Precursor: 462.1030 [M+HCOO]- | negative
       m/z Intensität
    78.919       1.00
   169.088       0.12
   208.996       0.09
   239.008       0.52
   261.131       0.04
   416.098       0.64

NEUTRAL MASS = 417.1052
FORMULA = C20H24BrN3O2
FRAGMENTS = 416.098 C20H23BrN3O2-; 239.008 C11H12BrO-; 208.996 C10H10Br-; 78.919 Br-
SMILES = Cn1cc(C(=O)NCC2(c3ccc(Br)cc3)CCOCC2)c(C2CC2)n1
NAME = N-{[4-(4-bromophenyl)oxan-4-yl]methyl}-3-cyclopropyl-1-methyl-1H-pyrazole-4-carboxamide
INSTRUMENT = Bruker timsTOF Pro 2
COLLISION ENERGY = 40 eV
CCS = 203.3
